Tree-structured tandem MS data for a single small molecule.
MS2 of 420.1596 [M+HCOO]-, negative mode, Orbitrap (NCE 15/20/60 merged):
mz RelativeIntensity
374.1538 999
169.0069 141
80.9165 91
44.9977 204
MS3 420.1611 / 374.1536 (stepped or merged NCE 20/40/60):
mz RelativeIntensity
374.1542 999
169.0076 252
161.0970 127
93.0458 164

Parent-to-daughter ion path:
C20H26N3O5S-, minus CH2O2 gives C19H24N3O3S-
- Give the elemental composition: C19H25N3O3S
- Candidate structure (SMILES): CN(C)S(=O)(=O)c1ccc(NCC2(c3ccccc3)CCOCC2)nc1
